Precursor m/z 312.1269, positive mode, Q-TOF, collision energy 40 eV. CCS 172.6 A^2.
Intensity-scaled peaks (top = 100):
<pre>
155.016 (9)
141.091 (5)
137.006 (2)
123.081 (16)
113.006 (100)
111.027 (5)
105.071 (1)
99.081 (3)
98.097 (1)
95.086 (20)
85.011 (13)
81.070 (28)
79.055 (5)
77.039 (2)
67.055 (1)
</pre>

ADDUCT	[M+H]+
FORMULA	C15H21NO4S
SMILES	CC1CCC(CCC(=O)NC(CC(=O)O)c2cccs2)O1
